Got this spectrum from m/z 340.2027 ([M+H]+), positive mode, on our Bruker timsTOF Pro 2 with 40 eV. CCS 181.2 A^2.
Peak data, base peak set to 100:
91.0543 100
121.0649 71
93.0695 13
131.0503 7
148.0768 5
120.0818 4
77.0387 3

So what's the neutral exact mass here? 339.1947. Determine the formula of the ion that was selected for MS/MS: C20H26N3O2+. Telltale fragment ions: 91.0543 = benzyl/tropylium; 77.0387 = phenyl. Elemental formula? C20H25N3O2. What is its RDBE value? 10. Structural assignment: CCN1C(=O)CC(CNCc2ccccc2OC)C1c1cccnc1.
